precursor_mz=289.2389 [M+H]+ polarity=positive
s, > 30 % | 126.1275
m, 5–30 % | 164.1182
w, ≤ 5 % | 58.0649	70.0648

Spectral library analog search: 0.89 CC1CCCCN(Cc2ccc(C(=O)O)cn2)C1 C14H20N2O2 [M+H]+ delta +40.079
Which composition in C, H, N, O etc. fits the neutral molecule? C17H28N4
SMILES: Cc1nc2c(c(NC(C)C3CCN(C)CC3)n1)CCCC2
Chemical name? 2-methyl-N-[1-(1-methylpiperidin-4-yl)ethyl]-5,6,7,8-tetrahydroquinazolin-4-amine
Instrument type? Orbitrap ID-X
Collision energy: 45% (normalized)
